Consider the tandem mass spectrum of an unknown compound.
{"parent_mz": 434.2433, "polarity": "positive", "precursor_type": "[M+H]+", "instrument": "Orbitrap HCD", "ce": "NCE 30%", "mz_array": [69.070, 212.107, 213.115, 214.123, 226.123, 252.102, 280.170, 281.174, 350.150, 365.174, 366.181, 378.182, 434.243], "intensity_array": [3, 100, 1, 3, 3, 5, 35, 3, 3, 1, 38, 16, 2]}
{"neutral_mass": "433.2365", "fragments": "378.182 C22H24N3O3+, 366.181 C21H24N3O3+, 280.170 C19H22NO+, 252.102 C16H14NO2+, 212.107 C14H14NO+", "formula": "C26H31N3O3", "name": "Asperversiamide F", "smiles": "c12cc3c(CC4NC(=O)C5CCCN5C4=O)c(C(C)(C)C=C)[nH]c3cc1OC(C)(C)C=C2"}
